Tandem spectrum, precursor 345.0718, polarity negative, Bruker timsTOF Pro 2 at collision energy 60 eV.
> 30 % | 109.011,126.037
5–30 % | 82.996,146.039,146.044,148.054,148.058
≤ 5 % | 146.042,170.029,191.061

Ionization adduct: [M-H]-
Exact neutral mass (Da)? 346.0787
Provide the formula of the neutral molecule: C17H15FN2O3S
Looking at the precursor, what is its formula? C17H14FN2O3S-
Substructure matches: carboxylic acid; amide; benzene ring; indole; thiophene; aryl fluoride
Please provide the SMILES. c1(F)ccc2[nH]cc(CC(=O)NC(CC(=O)O)c3cccs3)c2c1
